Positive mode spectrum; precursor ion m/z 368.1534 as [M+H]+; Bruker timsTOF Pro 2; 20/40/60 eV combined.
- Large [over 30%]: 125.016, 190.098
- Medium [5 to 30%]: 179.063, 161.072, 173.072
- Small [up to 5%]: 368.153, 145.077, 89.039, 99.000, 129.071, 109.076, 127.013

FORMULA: C21H22ClN3O
SMILES: Cc1cccn2c(=O)cc(CNC(c3ccc(Cl)cc3)C3CCC3)nc12
